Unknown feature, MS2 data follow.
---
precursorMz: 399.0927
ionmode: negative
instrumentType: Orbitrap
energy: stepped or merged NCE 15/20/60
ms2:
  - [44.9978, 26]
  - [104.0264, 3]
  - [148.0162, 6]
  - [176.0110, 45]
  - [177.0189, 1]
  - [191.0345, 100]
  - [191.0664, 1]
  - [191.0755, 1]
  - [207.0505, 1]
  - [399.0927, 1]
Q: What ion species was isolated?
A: [M+HCOO]-
Q: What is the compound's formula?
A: C16H18O9
Q: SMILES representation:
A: COc1cc2oc(=O)ccc2cc1OC1OC(CO)C(O)C(O)C1O
Q: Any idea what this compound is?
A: Magnolioside
